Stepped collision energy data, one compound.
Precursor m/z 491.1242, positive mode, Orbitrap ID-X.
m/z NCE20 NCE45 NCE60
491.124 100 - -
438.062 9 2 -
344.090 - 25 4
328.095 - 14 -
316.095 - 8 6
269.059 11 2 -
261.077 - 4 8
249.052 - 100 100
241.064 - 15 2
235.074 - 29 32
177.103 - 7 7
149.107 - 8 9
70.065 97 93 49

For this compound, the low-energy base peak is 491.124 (C24H22F3N2O4S+) and the high-energy base peak is 249.052 (C14H8F3O+).
adduct	[M+H]+
fragments	328.095 C19H13F3NO+, 269.059 C11H13N2O4S+, 249.052 C14H8F3O+, 241.064 C10H13N2O3S+, 235.074 C14H10F3+, 70.065 C4H8N+
formula	C24H21F3N2O4S
name	TBOPP
smiles	O=C(Cn1cc(S(=O)(=O)N2CCCC2)ccc1=O)c1ccc(-c2cccc(C(F)(F)F)c2)cc1
